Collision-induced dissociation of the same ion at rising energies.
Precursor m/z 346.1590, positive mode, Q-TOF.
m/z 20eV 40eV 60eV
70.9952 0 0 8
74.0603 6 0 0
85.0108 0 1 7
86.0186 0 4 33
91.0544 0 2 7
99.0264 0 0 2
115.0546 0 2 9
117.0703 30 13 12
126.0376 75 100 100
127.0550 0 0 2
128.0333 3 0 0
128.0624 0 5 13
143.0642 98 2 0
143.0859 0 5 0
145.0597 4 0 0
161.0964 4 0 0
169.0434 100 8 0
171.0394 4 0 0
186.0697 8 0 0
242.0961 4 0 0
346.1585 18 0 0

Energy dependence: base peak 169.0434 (C7H9N2OS+) at low CE -> 126.0376 (C6H8NS+) at high CE.
Which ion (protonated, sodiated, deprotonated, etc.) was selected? [M+H]+. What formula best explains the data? C18H23N3O2S. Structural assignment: Cc1nc(CNC(=O)NC2CCOC(c3ccccc3)C2)sc1C.
